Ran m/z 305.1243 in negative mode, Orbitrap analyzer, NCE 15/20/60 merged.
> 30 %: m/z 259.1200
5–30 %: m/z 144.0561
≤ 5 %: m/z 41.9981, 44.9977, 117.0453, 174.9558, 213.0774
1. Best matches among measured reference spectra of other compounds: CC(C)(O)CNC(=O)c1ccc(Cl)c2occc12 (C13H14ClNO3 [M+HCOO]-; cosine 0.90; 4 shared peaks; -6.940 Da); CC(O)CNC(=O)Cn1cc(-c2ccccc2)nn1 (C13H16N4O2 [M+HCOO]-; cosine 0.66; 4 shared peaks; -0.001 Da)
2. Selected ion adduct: [M+HCOO]-
3. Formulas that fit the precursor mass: C12H20O6 (+0.4 ppm), C8H17ClN8 (-1.4 ppm), C13H16N4O2 (-4.7 ppm); 7 CHNOPSFCl formulas within 5 ppm
4. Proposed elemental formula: C13H16N4O2
5. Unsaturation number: 8
6. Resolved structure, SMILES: CCC(CO)NC(=O)c1ccc2c(N)ncnc2c1
